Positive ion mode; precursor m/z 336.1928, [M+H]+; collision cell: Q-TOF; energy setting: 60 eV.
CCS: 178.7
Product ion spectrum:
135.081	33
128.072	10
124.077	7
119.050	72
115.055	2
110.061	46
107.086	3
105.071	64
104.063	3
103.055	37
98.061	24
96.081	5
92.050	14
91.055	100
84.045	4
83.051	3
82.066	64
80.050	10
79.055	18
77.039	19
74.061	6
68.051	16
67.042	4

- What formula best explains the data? C17H25N3O4
- formula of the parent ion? C17H26N3O4+
- Which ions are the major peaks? 119.050 C8H7O+, 105.071 C8H9+, 91.055 C7H7+
- Predicted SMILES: CNC(=O)CC1CN(C(=O)NCc2ccc(COC)cc2)CC1O
